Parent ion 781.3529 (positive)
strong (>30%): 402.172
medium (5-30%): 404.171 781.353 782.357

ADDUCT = [2M+Na]+
NEUTRAL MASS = 379.1817
FORMULA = C20H29NO4S
FRAGMENTS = 402.172 C20H29NNaO4S+
INSTRUMENT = Bruker timsTOF Pro 2
COLLISION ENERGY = 20 eV
CCS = 279.2
